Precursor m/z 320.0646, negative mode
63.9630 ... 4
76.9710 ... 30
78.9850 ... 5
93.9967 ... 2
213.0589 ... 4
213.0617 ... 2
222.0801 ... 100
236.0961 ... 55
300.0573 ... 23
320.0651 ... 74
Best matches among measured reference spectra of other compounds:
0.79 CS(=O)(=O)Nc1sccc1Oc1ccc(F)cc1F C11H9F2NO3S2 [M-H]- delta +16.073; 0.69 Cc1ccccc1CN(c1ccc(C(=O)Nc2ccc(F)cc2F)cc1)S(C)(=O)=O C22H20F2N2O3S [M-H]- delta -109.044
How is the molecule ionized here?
[M-H]-
Proposed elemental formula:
C12H17ClFN3O2S
Main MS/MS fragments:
300.0573 C12H15ClN3O2S-; 222.0801 C11H13ClN3-; 213.0589 C10H11ClFN2-; 78.9850 CH3O2S-; 76.9710 CHO2S-; 63.9630 O2S-
Rings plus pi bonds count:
5
Structure, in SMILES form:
CS(=O)(=O)NCC1CCCN(c2ncc(Cl)cc2F)C1
Instrument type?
Bruker timsTOF Pro 2
Collision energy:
20 eV
Collision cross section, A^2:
176.5
